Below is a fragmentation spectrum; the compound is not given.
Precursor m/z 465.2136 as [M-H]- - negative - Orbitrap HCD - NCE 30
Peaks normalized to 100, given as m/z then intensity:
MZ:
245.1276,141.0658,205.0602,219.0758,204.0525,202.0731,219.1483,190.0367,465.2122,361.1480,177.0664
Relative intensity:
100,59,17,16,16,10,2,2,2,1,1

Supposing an [M-H]- ion, M works out to 465.2136 + 1.0073 = 466.2209 Da.
The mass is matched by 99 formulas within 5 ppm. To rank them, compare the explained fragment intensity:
C20H31ClN8O3 +0.2 ppm, 100%
C19H31N8O4P +0.6 ppm, 100%
C25H30N4O5 -1.6 ppm, 100%
Rather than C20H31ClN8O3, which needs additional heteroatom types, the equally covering C25H30N4O5 is selected (-1.6 ppm, RDBE 13).
Key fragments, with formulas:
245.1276 C14H17N2O2-, loss of C11H12N2O3
219.0758 C11H11N2O3-, loss of C14H18N2O2
205.0602 C10H9N2O3-, loss of C15H20N2O2
204.0525 C10H8N2O3-, loss of C15H21N2O2
141.0658 C6H9N2O2-, loss of C19H20N2O3
Portions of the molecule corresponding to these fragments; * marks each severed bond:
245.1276 *C(=O)NC(C(=O)NCCc1ccccc1)C(C)C
219.0758 *Cn1cnc2cc(OC)c(OC)cc2c1=O
205.0602 *n1cnc2cc(OC)c(OC)cc2c1=O
204.0525 *n1cnc2cc(OC)c(OC)cc2c1=O
Candidate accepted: COc1cc2ncn(CC(=O)NC(C(=O)NCCc3ccccc3)C(C)C)c(=O)c2cc1OC, C25H30N4O5.
How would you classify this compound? Organic acids and derivatives > Carboxylic acids and derivatives > Amino acids, peptides, and analogues
